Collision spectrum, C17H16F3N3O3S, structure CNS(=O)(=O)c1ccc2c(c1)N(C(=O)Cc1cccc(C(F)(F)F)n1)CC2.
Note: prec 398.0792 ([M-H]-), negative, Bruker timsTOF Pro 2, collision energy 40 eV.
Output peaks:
186.0170 100 C8H3F3NO-
211.0537 71 C9H11N2O2S-
181.0199 7
93.9953 5
147.0910 4
117.0590 4
209.0413 2
